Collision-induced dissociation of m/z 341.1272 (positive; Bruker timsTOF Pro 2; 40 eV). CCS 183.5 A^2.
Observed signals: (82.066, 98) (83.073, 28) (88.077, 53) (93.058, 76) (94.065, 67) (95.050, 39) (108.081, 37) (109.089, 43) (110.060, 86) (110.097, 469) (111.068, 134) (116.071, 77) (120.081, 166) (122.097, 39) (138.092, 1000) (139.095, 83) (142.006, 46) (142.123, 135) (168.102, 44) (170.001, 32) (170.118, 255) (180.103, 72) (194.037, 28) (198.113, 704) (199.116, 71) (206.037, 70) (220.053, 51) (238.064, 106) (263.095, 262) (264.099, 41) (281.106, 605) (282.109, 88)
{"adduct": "[M+H]+", "formula": "C16H21ClN2O4", "smiles": "COC(=O)C(C)N1CCC(C(=O)Nc2cc(Cl)ccc2O)CC1"}
